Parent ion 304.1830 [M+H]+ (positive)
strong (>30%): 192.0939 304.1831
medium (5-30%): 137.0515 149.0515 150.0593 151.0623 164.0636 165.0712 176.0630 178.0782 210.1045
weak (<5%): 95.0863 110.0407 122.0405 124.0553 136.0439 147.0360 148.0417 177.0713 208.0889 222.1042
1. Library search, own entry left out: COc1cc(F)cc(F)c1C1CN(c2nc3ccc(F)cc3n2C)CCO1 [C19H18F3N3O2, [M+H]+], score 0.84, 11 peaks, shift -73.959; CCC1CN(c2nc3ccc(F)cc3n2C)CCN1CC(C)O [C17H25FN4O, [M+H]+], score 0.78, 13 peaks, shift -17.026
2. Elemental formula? C17H22FN3O
3. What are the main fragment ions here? 210.1045 C10H13FN3O+, 192.0939 C10H11FN3+, 164.0636 C8H7FN3+, 150.0593 C8H7FN2+, 149.0515 C8H6FN2+
4. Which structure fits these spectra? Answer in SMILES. Cn1c(N2CCOCC3(CCCC3)C2)nc2ccc(F)cc21
5. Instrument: Bruker timsTOF Pro 2
6. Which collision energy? stepped 20/40/60 eV
